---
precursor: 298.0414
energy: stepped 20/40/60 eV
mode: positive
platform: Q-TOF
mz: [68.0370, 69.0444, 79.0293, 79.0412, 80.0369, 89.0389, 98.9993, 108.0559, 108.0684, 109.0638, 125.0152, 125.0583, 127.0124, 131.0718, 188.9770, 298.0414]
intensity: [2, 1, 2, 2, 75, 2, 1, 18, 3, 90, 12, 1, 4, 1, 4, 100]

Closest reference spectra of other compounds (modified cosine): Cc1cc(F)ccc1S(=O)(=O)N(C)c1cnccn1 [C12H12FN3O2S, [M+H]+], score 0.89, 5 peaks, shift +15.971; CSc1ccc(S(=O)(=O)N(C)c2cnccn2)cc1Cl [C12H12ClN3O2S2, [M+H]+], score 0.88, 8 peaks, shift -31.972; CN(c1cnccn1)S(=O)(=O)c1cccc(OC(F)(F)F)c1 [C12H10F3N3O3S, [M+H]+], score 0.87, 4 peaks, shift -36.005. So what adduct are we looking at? [M+H]+. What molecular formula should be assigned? C12H12ClN3O2S. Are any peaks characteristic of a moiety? 125.0152 = chlorobenzyl. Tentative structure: Cc1c(Cl)cccc1S(=O)(=O)N(C)c1cnccn1.
